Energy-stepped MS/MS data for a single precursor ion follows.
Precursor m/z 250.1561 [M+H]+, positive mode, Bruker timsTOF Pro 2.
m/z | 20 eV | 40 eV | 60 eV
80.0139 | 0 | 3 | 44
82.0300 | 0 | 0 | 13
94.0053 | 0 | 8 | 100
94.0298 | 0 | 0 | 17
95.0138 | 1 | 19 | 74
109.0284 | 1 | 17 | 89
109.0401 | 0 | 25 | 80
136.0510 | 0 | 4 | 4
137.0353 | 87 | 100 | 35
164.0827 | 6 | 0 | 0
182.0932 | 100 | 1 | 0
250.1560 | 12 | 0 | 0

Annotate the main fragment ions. 182.0932 C8H12N3O2+; 137.0353 C6H5N2O2+; 109.0401 C5H5N2O+; 94.0298 C5H4NO+; 82.0300 C4H4NO+; 80.0139 C4H2NO+. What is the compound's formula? C13H19N3O2. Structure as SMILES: CCN(C(=O)c1ccc(=O)n(C)n1)C1CCCC1.
